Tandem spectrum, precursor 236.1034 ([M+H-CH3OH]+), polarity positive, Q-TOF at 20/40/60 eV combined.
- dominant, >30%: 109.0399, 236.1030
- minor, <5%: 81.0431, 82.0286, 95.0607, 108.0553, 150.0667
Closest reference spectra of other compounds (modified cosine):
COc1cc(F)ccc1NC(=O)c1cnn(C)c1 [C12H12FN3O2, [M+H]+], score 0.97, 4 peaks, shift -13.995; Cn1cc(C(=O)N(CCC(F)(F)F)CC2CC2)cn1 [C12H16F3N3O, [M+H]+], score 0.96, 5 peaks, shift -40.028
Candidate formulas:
C12H17N3O4 (+1.6 ppm), C13H13N7 (-3.4 ppm), C15H16F3N (-4.3 ppm), C7H18ClN7O2 (+4.8 ppm), C10H22FN3S2 (-5.9 ppm); 15 CHNOPSFCl formulas within 10 ppm
Empirical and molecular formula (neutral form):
C12H17N3O4
Structure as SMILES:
COCC1(C(=O)O)CCCN1C(=O)c1cnn(C)c1
